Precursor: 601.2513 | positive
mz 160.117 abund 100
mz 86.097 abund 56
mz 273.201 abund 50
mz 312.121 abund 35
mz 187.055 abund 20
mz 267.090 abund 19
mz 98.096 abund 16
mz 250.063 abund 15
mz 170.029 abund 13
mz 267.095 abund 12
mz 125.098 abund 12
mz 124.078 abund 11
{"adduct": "[2M+Na]+", "neutral_mass": "289.1314", "formula": "C16H19NO4", "fragments": "312.121 C16H19NNaO4+, 98.096 C6H12N+, 86.097 C5H12N+", "smiles": "O=C(O)c1cccc2c1CCN(C(=O)C1CCCOC1)C2", "instrument": "Bruker timsTOF Pro 2", "collision_energy": "60 eV", "ccs": "234.0"}
